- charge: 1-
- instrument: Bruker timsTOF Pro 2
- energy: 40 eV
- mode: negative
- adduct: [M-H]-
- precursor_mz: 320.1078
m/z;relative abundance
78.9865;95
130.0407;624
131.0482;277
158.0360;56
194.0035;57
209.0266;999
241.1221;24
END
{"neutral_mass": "321.1147", "formula": "C15H19N3O3S", "smiles": "CS(=O)(=O)Nc1ccc(-c2noc(CC3CCCC3)n2)cc1"}
